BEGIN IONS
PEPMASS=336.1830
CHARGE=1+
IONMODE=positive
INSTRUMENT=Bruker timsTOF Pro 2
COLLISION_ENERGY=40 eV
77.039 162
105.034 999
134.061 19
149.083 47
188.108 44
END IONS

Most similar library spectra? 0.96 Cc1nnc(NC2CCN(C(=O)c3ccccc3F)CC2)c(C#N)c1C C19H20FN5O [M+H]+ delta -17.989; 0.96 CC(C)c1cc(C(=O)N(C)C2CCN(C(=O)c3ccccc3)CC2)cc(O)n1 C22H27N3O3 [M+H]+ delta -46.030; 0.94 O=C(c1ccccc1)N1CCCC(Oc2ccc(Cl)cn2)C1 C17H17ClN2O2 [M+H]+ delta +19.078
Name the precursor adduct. [M+H]+
Formulas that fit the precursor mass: C8H24ClF2N9O (-0.9 ppm), C19H21N5O (+3.3 ppm), C14H21F4N5 (+7.2 ppm), C18H25NO5 (+7.3 ppm); 25 CHNOPSFCl formulas within 10 ppm
Q: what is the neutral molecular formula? C19H21N5O
How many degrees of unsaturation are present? 12
Q: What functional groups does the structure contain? amide, benzene ring, piperidine
Structure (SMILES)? CN(c1ncnn2cccc12)C1CCN(C(=O)c2ccccc2)CC1
Name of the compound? 1-benzoyl-N-methyl-N-{pyrrolo[2,1-f][1,2,4]triazin-4-yl}piperidin-4-amine
